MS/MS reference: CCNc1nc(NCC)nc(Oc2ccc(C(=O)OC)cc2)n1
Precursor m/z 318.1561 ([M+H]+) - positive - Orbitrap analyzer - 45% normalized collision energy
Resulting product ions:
strong (>30%): 68.0242 71.0602 96.0555 114.0661 124.0868 145.0397 248.1032 318.1568
